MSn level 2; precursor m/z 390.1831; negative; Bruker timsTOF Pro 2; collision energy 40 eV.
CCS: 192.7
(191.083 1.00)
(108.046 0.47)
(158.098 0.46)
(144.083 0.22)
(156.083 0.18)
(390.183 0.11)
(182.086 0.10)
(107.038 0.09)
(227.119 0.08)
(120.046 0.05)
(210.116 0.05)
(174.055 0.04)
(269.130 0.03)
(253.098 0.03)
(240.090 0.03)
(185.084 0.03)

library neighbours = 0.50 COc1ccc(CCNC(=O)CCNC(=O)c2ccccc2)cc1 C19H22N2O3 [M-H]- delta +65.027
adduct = [M-H]-
neutral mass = 391.1896
candidate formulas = C23H25N3O3 (+2.0 ppm), C17H27F2N3O5 (-3.8 ppm), C15H26FN5O6 (+9.4 ppm); 79 CHNOPSFCl formulas within 10 ppm
formula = C23H25N3O3
smiles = CCc1cccc2c(CC(=O)NC3CCN(c4ccccc4OC)C3=O)c[nH]c12
name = 2-(7-ethyl-1H-indol-3-yl)-N-[1-(2-methoxyphenyl)-2-oxopyrrolidin-3-yl]acetamide
